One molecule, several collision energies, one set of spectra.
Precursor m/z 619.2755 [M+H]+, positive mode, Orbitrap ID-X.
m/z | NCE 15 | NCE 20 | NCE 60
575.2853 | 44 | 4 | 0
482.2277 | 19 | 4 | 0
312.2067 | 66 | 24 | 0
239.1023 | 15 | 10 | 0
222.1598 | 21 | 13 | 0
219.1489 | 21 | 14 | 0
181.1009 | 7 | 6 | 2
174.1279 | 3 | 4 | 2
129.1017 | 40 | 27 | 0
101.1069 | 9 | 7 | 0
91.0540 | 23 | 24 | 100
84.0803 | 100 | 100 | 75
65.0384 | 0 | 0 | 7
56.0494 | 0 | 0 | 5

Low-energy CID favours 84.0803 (C5H10N+), whereas high-energy CID favours 91.0540 (C7H7+).
Q: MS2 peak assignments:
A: 575.2853 C32H39N4O6+, 482.2277 C26H32N3O6+, 312.2067 C19H26N3O+, 239.1023 C11H15N2O4+, 222.1598 C12H20N3O+, 219.1489 C13H19N2O+, 129.1017 C6H13N2O+, 91.0540 C7H7+
Q: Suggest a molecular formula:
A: C33H38N4O8
Q: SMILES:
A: O=C(CCC(NC(=O)OCc1ccccc1)C(=O)O)NCCCCC(NC(=O)OCc1ccccc1)C(=O)Nc1ccccc1
